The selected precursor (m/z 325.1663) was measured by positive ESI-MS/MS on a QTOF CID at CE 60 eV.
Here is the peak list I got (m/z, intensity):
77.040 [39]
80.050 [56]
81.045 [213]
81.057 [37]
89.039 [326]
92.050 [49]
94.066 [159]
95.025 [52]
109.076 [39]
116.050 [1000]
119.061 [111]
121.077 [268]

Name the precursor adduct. [M+H]+
Formula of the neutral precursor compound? C18H20N4O2
Annotated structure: CCn1nccc1C1OCCC1C(=O)NCc1cccc(C#N)c1
